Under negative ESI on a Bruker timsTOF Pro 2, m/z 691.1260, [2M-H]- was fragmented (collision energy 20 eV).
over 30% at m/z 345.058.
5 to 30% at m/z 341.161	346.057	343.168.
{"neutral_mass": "346.0657", "formula": "C13H18N2O5S2"}
